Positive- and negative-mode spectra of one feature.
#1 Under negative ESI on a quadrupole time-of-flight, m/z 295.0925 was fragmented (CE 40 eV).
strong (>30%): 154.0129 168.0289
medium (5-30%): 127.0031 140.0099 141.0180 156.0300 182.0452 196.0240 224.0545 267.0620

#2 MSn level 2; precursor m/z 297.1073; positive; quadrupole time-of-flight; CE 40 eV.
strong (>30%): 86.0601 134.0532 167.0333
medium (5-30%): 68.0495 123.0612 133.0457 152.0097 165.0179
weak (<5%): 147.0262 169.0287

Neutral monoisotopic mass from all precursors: 296.0998 from 295.0925 as [M-H]-; 296.1000 from 297.1073 as [M+H]+.
FORMULA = C14H17FN2O2S
FRAGMENTS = from the [M+H]+ precursor, 167.0333 C9H8FS+, 152.0097 C8H5FS+, 134.0532 C9H7F+, 133.0457 C9H6F+, 86.0601 C4H8NO+
NAME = N-(6-fluoro-3,4-dihydro-2H-1-benzothiopyran-4-yl)-4-hydroxypyrrolidine-2-carboxamide
SMILES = O=C(NC1CCSc2ccc(F)cc21)C1CC(O)CN1
